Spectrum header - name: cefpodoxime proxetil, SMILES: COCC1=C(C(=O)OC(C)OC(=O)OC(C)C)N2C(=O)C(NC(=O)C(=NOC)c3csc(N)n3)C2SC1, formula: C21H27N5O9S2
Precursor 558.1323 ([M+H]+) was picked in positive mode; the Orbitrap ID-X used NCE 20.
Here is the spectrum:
+++ (>30%): 241.0381 / 410.0587 [C15H16N5O5S2+]. ++ (5-30%): 126.0117 [C4H4N3S+] / 156.0223 [C5H6N3OS+] / 167.0269 [C7H7N2OS+] / 170.0264 [C7H8NO2S+] / 210.0201 / 211.0276 / 225.0327 [C9H9N2O3S+] / 285.0107 [C9H9N4O3S2+] / 306.0474 [C12H12N5OS2+] / 324.0580 [C12H14N5O2S2+] / 350.0373 [C13H12N5O3S2+] / 382.0636 [C14H16N5O4S2+] / 396.0435 [C14H14N5O5S2+] / 428.0691 [C15H18N5O6S2+].
